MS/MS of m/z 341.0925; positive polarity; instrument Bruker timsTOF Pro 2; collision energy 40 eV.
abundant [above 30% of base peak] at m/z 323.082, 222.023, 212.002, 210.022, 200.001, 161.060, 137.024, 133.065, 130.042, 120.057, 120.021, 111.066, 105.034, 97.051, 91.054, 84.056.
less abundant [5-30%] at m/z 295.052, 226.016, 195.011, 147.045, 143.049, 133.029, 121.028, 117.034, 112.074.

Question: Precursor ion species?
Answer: [M+H]+
Question: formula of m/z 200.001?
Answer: C7H6NO4S+
Question: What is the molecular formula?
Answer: C13H16N4O5S
Question: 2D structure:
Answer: CCOc1ccc(S(=O)(=O)NCc2cnnn2C)cc1C(=O)O
Question: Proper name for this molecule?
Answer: 2-ethoxy-5-{[(1-methyl-1H-1,2,3-triazol-5-yl)methyl]sulfamoyl}benzoic acid
